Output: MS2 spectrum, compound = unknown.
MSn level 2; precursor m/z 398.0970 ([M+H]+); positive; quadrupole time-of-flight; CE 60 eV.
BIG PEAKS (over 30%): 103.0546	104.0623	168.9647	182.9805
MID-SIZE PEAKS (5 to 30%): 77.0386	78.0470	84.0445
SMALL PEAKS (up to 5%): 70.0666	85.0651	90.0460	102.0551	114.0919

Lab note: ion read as [M+H]+, so M = 398.0970 - 1.0073 = 397.0897 Da.
Elemental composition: C18H24BrNO4, +2.1 ppm, RDBE 7.
Explained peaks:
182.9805 C8H8Br+, loss of C10H17NO4
168.9647 C7H6Br+, loss of C11H19NO4
114.0919 C6H12NO+, loss of C12H13BrO3
104.0623 C8H8+, loss of C10H17BrNO4
103.0546 C8H7+, loss of C10H18BrNO4
84.0445 C4H6NO+, loss of C14H19BrO3
78.0470 C6H6+, loss of C12H19BrNO4
77.0386 C6H5+, loss of C12H20BrNO4; phenyl
70.0666 C4H8N+, loss of C14H17BrO4
Fragment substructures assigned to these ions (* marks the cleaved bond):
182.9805 *C(C)c1ccccc1Br
168.9647 *C(*)c1ccccc1Br
114.0919 *CN(*)C1CCOCC1
104.0623 *c1ccccc1C(*)C
The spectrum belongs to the C18H24BrNO4 compound CC(CC(=O)N(CCC(=O)O)C1CCOCC1)c1ccccc1Br.
